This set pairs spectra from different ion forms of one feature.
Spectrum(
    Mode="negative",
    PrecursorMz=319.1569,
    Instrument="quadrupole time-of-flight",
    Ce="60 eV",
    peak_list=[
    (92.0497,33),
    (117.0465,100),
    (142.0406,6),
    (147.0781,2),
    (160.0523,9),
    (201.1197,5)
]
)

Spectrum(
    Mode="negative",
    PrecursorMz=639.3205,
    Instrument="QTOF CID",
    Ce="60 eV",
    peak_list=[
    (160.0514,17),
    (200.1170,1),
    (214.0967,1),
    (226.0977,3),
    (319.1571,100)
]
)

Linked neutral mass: 320.1642 from 319.1569 as [M-H]-, 320.1639 from 639.3205 as [2M-H]-
FORMULA: C19H20N4O
FRAGMENTS: from the [2M-H]- precursor, 319.1571 C19H19N4O-, 226.0977 C13H12N3O-, 160.0514 C8H6N3O-
SMILES: O=c1[nH]c(NCC2CCN(c3ccccc3)C2)nc2ccccc12
